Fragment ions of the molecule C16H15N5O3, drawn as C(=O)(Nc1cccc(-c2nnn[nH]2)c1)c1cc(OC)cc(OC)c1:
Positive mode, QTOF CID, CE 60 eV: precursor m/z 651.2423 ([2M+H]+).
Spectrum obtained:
strong (>30%): 165.0557 [C9H9O3+]
medium (5-30%): 139.0767 [C8H11O2+] 137.0597 [C8H9O2+] 124.0527
weak (<5%): 160.0508
